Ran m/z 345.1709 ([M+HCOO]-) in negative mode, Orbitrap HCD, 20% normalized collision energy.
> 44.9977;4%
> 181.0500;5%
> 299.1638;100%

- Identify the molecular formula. C19H24O3
- What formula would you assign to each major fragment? 299.1638 C19H23O3-
- Any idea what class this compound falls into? Phenylpropanoids and polyketides > Diarylheptanoids > Linear diarylheptanoids
- Compound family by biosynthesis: Shikimates and Phenylpropanoids > Diarylheptanoids
- Structure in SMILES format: Oc1ccc(CCCCC(O)CCc2ccc(O)cc2)cc1
- Identify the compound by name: (+)-Centrolobol
- Organisms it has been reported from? Parthenocissus tricuspidata, Acer maximowiczianum and 6 more
